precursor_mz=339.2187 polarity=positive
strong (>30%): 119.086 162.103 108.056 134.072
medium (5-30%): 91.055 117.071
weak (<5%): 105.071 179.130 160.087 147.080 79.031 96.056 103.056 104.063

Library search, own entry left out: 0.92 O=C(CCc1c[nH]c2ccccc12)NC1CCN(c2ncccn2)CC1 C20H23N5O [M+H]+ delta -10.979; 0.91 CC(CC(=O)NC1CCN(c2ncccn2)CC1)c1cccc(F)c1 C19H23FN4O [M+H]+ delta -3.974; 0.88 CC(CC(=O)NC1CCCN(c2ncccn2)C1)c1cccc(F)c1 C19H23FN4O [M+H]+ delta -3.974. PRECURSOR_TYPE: [M+H]+. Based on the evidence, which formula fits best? C20H26N4O. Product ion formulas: 162.103 C9H12N3+, 119.086 C9H11+, 108.056 C5H6N3+. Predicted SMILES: Cc1ccccc1C(C)CC(=O)NC1CCN(c2ncccn2)CC1. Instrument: Bruker timsTOF Pro 2. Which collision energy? 40 eV. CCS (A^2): 173.6.
